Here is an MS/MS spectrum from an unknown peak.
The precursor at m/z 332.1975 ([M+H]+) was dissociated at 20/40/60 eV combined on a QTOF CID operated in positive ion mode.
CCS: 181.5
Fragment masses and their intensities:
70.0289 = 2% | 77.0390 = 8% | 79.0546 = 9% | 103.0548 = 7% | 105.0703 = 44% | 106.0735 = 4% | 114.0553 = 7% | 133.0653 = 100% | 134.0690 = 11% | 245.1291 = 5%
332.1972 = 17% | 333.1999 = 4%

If [M+H]+ is correct, the neutral compound is 332.1975 - 1.0073 = 331.1902 Da.
Within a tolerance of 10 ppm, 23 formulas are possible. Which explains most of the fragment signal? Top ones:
C11H25N9OS -0.2 ppm, 87%
C18H25N3O3 +1.9 ppm, 96%
C12H26N7O2P +5.0 ppm, 90%
C11H22FN9O2 +6.6 ppm, 90%
C13H23F2N7O -9.0 ppm, 84%
We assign C18H25N3O3, which fits the MS/MS peaks best (+1.9 ppm; RDBE = 8).
Explaining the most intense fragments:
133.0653 C9H9O+, loss of C9H17N3O2
114.0553 C5H8NO2+, loss of C13H18N2O
105.0703 C8H9+, loss of C10H17N3O3
103.0548 C8H7+, loss of C10H19N3O3
77.0390 C6H5+, loss of C12H21N3O3; phenyl
Suggested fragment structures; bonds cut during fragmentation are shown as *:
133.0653 *C(=O)c1cc(C)cc(C)c1
114.0553 *C(=O)N1CCOCC1
105.0703 *c1cc(C)cc(C)c1
103.0548 *c1cc(C)cc(C)c1
Match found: C18H25N3O3 / O=C(c1cc(C)cc(C)c1)N1CCN(C(=O)N2CCOCC2)CC1
